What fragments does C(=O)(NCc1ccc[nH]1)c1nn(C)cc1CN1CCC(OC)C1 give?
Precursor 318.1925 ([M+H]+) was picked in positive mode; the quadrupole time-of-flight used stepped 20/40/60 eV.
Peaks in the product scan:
239.152:100[C11H19N4O2+] 138.067:99[C6H8N3O+] 318.193:57[C16H24N5O2+] 188.083:16[C10H10N3O+] 110.072:10[C5H8N3+] 95.061:7[C5H7N2+] 80.050:5[C5H6N+] 123.056:5[C6H7N2O+] 222.124:4[C11H16N3O2+] 173.059:2 251.151:2[C12H19N4O2+] 171.056:2[C10H7N2O+]
